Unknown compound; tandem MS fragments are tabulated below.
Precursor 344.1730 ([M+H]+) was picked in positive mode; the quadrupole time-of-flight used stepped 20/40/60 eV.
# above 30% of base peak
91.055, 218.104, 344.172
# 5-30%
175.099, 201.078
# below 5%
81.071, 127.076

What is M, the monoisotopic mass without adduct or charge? 343.1644
What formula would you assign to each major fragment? 218.104 C10H12N5O+, 175.099 C9H11N4+, 91.055 C7H7+
Fragment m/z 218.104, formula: C10H12N5O+
Predicted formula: C17H21N5O3
Structure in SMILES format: O=C(Nc1ncn(Cc2ccccc2)n1)NC1CCC(C(=O)O)CC1
